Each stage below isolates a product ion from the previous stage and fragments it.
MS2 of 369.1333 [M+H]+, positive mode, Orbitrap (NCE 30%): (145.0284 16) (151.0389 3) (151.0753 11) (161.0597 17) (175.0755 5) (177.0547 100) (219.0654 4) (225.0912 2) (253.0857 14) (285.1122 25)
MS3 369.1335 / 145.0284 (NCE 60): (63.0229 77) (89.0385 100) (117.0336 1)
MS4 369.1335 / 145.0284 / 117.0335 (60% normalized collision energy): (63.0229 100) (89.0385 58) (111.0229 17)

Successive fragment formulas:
C21H21O6+, minus C12H16O4 gives C9H5O2+, minus CO gives C8H5O+
{"formula": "C21H20O6", "np_class": "Shikimates and Phenylpropanoids; Diarylheptanoids; Linear diarylheptanoids", "smiles": "C(O)(C=Cc1ccc(O)c(OC)c1)=CC(=O)C=Cc1ccc(O)c(OC)c1", "name": "(1E,4Z,6E)-5-hydroxy-1,7-bis(4-hydroxy-3-methoxyphenyl)hepta-1,4,6-trien-3-one", "main_genus": "Curcuma"}
